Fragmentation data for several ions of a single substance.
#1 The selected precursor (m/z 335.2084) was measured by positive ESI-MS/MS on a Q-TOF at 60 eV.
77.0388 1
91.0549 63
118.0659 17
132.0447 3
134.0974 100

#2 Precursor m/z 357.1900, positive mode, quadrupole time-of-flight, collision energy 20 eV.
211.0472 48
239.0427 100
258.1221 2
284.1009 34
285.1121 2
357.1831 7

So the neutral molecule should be 334.2011 from 335.2084 as [M+H]+; 334.2008 from 357.1900 as [M+Na]+.
Candidate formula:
C17H26N4O3
Exercise: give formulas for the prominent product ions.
from the [M+Na]+ precursor, 284.1009 C13H15N3NaO3+, 239.0427 C11H8N2NaO3+, 211.0472 C10H8N2NaO2+
SMILES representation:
CC(C)CNC(=O)NC(=O)CNC(C(=O)N(C)C)c1ccccc1
